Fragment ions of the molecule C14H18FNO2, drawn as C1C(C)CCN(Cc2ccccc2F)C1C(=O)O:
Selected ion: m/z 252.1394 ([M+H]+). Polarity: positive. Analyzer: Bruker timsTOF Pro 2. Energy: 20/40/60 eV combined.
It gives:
83.029   17, 109.045   100,
142.087   2, 206.134   10,
252.140   29
Collision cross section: 152.9
